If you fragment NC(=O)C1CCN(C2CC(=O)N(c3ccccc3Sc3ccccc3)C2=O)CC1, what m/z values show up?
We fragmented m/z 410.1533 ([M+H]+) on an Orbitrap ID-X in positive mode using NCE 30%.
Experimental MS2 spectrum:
# TALL [30-100%]
181.0971 / 393.1265
# MEDIUM [5-30%]
136.0755 / 164.0704 / 365.1309
# SHORT [0-5%]
311.0860 / 410.1530
